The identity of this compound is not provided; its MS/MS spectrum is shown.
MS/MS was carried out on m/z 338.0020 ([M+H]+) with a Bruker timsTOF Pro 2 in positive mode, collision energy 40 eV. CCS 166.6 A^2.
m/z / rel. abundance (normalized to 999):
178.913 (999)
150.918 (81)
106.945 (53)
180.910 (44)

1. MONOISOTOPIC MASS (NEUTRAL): 336.9942
2. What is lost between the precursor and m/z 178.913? C7H13NO3
3. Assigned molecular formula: C12H13Cl2NO4S
4. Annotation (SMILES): O=C(O)CN(C(=O)c1cc(Cl)sc1Cl)C1CCOCC1
